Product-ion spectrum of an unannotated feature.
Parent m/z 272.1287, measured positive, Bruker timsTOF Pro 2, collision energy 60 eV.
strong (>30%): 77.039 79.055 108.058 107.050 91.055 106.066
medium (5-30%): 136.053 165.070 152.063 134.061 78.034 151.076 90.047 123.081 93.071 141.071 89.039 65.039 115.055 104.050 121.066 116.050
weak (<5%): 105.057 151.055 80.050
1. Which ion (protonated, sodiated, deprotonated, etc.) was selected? [M+H]+
2. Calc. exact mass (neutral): 271.1208
3. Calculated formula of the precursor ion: C16H18NO3+
4. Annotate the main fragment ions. 165.070 C13H9+, 136.053 C8H8O2+, 108.058 C7H8O+, 107.050 C7H7O+, 106.066 C7H8N+, 91.055 C7H7+, 79.055 C6H7+, 77.039 C6H5+
5. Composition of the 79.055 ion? C6H7+
6. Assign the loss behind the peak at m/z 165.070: C3H9NO3
7. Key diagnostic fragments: 91.055 = benzyl/tropylium, 77.039 = phenyl
8. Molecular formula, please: C16H17NO3
9. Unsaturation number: 9
10. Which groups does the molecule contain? amide; methoxy; benzene ring
11. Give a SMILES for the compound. c1(COc2ccc(C)cc2OC)cccc(C(N)=O)c1
